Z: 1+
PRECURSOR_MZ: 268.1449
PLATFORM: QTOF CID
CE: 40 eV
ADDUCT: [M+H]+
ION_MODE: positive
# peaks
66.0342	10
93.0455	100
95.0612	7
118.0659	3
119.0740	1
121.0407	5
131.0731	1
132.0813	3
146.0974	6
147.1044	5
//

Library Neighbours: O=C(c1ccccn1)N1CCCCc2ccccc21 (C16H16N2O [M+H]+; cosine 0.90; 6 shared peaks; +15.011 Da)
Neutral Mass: 267.1372
Formula: C16H17N3O
Fragments: 147.1044 C10H13N+, 146.0974 C10H12N+, 95.0612 C5H7N2+, 93.0455 C5H5N2+, 66.0342 C4H4N+
Smiles: Cc1cnc(C(=O)N2CCCCc3ccccc32)cn1
